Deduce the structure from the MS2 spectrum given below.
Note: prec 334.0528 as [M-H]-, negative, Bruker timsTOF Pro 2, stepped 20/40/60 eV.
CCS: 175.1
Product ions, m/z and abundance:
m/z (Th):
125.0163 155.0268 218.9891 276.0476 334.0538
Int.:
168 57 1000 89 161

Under [M-H]-, neutral M equals 334.0528 + 1.0073 = 335.0601 Da.
Elemental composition C13H18ClNO5S (+2.0 ppm, RDBE 5), picked from 91 formulas within 10 ppm.
Fragment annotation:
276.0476 C11H15ClNO3S-, loss of C2H2O2
218.9891 C8H8ClO3S-, loss of C5H9NO2
155.0268 C8H8ClO-, loss of C5H9NO4S
125.0163 C7H6Cl-, loss of C6H11NO5S
Annotated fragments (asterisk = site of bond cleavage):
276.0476 *N(CCC)S(=O)(=O)c1cc(Cl)c(OC)cc1C
218.9891 *S(=O)(=O)c1cc(Cl)c(OC)cc1C
155.0268 *c1cc(Cl)c(OC)cc1C
125.0163 *c1cc(Cl)c(*)cc1C
The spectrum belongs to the C13H18ClNO5S compound CCCN(CC(=O)O)S(=O)(=O)c1cc(Cl)c(OC)cc1C.
